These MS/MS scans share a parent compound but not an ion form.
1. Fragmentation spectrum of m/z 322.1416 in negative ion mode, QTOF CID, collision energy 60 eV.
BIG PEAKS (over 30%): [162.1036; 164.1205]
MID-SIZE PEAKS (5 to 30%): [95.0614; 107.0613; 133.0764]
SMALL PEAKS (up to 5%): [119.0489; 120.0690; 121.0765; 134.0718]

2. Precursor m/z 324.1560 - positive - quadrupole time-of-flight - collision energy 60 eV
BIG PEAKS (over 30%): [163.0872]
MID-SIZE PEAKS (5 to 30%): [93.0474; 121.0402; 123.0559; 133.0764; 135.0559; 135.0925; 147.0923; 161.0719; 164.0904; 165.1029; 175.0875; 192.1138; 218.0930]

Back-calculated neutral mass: 323.1489 from 322.1416 as [M-H]-; 323.1487 from 324.1560 as [M+H]+.
Q: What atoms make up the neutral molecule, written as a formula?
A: C15H21N3O5
Q: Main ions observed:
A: from the [M-H]- precursor, 164.1205 C9H14N3-, 162.1036 C9H12N3-, 133.0764 C8H9N2-, 107.0613 C6H7N2-, 95.0614 C5H7N2-
Q: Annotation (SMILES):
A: Cc1nc(C2CCCN(C(=O)OC3CCOC3)C2)[nH]c1C(=O)O
Q: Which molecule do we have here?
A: 4-methyl-2-{1-[(oxolan-3-yloxy)carbonyl]piperidin-3-yl}-1H-imidazole-5-carboxylic acid
